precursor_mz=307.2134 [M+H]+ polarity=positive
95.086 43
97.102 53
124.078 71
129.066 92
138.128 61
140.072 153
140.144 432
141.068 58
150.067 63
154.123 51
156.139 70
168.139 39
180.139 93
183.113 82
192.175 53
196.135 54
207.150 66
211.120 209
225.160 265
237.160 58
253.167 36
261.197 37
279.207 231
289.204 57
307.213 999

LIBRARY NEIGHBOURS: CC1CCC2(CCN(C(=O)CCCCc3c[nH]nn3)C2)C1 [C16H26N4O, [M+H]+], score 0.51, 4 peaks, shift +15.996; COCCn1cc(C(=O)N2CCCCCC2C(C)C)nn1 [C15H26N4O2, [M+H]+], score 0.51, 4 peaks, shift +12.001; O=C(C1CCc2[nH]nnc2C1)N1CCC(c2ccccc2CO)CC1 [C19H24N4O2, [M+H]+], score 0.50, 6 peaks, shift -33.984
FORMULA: C16H26N4O2
PRECURSOR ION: C16H27N4O2+
RDBE: 6
SMILES: O=C(c1cn(CC2CC2)nn1)N(CCO)CC1CCCCC1
INSTRUMENT: Bruker timsTOF Pro 2
COLLISION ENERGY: 20/40/60 eV combined
CCS: 180.3
